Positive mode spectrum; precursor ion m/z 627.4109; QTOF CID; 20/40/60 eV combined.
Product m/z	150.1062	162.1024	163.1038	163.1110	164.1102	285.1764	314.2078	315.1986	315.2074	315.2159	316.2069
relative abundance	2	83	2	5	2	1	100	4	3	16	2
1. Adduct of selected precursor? [2M+H]+
2. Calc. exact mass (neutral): 313.2015
3. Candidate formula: C16H23N7
4. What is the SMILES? Cc1nc2n(n1)CC(NCc1cnc(N3CCCC3)nc1)CC2
